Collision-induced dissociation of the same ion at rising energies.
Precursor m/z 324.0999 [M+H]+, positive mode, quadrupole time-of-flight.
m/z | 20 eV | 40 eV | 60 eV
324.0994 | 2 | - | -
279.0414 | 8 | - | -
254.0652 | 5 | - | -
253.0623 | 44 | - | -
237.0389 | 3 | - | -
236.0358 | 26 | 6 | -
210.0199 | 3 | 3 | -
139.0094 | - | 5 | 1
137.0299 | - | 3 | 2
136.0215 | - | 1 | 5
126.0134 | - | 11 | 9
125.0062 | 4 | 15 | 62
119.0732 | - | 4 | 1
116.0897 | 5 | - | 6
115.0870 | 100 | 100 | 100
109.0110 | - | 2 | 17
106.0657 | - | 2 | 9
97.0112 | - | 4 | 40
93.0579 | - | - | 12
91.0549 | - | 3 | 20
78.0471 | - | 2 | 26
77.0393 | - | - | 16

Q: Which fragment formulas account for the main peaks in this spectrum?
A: 253.0623 C9H12F3N2OS+, 236.0358 C9H9F3NOS+, 115.0870 C5H11N2O+
Q: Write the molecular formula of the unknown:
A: C12H16F3N3O2S
Q: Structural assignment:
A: O=S(=NCCNC(=O)NCC)(c1ccccc1)C(F)(F)F
